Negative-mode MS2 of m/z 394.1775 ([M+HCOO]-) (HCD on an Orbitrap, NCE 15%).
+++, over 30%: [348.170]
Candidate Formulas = C21H23N3O2 (+0.8 ppm), C16H26F3N3S (-1.9 ppm), C13H27N5O4S (+2.6 ppm); 20 CHNOPSFCl formulas within 5 ppm
Formula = C21H23N3O2
Fragments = 348.170 C21H22N3O2-
Rdbe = 12
Smiles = Cc1[nH]c2ccccc2c1CCNCc1ccc(C=CC(=O)NO)cc1
Name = Panobinostat
